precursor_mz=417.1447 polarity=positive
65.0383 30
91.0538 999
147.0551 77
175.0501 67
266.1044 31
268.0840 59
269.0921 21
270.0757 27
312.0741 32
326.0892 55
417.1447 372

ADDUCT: [M+H]+
CANDIDATE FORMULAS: C16H27ClF6OS (-0.3 ppm), C24H20N2O5 (+0.5 ppm), C17H17F5N6O (-2.3 ppm), C10H22F5N6O4P (+3.3 ppm), C22H25FN2OS2 (-4.3 ppm); 97 CHNOPSFCl formulas within 5 ppm
FORMULA: C24H20N2O5
PRECURSOR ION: C24H21N2O5+
FRAGMENTS: 326.0892 C17H14N2O5+, 268.0840 C15H12N2O3+, 175.0501 C9H7N2O2+, 147.0551 C8H7N2O+, 91.0538 C7H7+
CLASS: Azoles / Pyrazoles
SMILES: COC(=O)c1ccc(Oc2cn[nH]c2-c2ccc(OCc3ccccc3)cc2O)cc1
INSTRUMENT: Orbitrap ID-X
COLLISION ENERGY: NCE 20/45/60 merged
